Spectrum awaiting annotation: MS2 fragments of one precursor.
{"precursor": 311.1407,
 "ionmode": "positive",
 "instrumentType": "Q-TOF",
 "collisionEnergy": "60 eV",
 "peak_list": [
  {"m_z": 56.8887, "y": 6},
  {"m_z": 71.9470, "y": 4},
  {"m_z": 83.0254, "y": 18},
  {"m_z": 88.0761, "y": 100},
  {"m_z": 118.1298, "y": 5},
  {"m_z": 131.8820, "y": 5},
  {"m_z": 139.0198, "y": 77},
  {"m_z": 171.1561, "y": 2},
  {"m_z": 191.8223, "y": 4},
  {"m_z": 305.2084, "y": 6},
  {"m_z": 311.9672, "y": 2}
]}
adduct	[M+H]+
formula	C15H19FN2O4
smiles	CCC(NC(=O)c1c(O)cccc1F)C(=O)N1CCOCC1
